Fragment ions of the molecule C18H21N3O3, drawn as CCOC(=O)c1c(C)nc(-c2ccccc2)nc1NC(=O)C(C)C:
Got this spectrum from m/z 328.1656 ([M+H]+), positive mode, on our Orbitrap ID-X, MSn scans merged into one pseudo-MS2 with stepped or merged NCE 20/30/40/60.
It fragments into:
abundant, > 30 % at m/z 68.013 [C3H2NO+], 109.039, 212.082 [C12H10N3O+], 230.092 [C12H12N3O2+], 258.124 [C14H16N3O2+], 328.165 [C18H22N3O3+].
less abundant, 5–30 % at m/z 42.034 [C2H4N+], 66.034 [C4H4N+], 83.060, 104.049, 282.124 [C16H16N3O2+].
low abundance, ≤ 5 % at m/z 43.054 [C3H7+].
